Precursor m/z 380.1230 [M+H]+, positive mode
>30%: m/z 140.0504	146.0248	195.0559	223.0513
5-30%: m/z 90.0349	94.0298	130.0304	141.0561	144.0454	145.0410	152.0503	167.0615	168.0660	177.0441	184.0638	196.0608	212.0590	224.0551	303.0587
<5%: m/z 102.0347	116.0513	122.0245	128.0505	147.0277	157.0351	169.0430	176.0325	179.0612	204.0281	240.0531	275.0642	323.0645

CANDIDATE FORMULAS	C12H21N5O7S (-1.2 ppm), C18H16F3N3O3 (+3.6 ppm), C23H19ClFNO (+4.8 ppm), C13H25F3NO4PS (-9.7 ppm); 127 CHNOPSFCl formulas within 10 ppm
FORMULA	C18H16F3N3O3
PRECURSOR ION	C18H17F3N3O3+
SMILES	O=C(Nc1ccccc1C(=O)NC1CC1)c1ccnc(OCC(F)(F)F)c1
NAME	N-[2-(cyclopropylcarbamoyl)phenyl]-2-(2,2,2-trifluoroethoxy)pyridine-4-carboxamide
INSTRUMENT	Bruker timsTOF Pro 2
COLLISION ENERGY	60 eV
